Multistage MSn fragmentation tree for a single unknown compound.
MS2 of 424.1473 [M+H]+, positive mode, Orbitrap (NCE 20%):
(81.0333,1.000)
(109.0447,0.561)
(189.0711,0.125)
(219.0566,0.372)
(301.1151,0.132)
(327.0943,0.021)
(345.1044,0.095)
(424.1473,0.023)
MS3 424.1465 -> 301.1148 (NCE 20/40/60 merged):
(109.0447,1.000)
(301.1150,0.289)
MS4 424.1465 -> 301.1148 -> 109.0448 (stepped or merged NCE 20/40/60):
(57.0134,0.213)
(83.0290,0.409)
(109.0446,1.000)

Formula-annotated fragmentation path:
C23H20F2N3O3+ -(C6H5NO2)-> C17H15F2N2O+ -(C10H9FN2O)-> C7H6F+
formula: C23H19F2N3O3
smiles: O=C(NCc1ccco1)c1cn(Cc2ccc(F)cc2)nc1OCc1ccc(F)cc1
